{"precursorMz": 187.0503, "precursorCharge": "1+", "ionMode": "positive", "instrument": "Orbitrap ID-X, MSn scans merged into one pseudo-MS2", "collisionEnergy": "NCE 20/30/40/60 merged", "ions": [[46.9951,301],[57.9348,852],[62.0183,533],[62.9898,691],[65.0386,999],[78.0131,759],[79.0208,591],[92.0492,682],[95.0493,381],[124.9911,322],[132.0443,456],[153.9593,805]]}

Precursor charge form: [M+H-H2O]+
Based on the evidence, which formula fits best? C10H8N2O3
Annotated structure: O=C(O)c1cc(=O)n(-c2ccccc2)[nH]1
